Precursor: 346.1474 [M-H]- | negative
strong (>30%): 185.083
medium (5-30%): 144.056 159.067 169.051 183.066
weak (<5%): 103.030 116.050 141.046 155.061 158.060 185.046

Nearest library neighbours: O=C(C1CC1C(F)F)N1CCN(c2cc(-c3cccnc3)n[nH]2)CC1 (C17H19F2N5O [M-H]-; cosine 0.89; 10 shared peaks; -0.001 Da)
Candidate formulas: C19H25NO3S (-2.4 ppm), C17H19F2N5O (-3.1 ppm), C14H28F3NOS2 (-5.1 ppm), C9H26FN7O2S2 (-7.7 ppm); 52 CHNOPSFCl formulas within 10 ppm
MolecularFormula: C17H19F2N5O
Which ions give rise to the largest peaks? 185.083 C10H9N4-; 183.066 C10H7N4-; 169.051 C9H5N4-; 159.067 C8H7N4-; 144.056 C8H6N3-; 103.030 C6H3N2-
Can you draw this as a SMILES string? C=CCC(F)(F)C(=O)N1CCN(c2cc(-c3cccnc3)[nH]n2)CC1
MS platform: Bruker timsTOF Pro 2
CE: 60 eV
CCS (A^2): 186.2
